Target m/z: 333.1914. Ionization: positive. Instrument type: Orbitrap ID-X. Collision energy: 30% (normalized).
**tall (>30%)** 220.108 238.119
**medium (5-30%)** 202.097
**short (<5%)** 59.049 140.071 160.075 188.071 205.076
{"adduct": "[M+H]+", "neutral_mass": "332.1848", "precursor_ion": "C17H25N4O3+", "fragments": "220.108 C11H14N3O2+; 202.097 C11H12N3O+", "formula": "C17H24N4O3", "rdbe": "8", "groups": "amide, morpholine, pyrazole", "smiles": "CC(=O)NCC1CCn2ncc(C(=O)N3CCOCC34CC4)c2C1"}
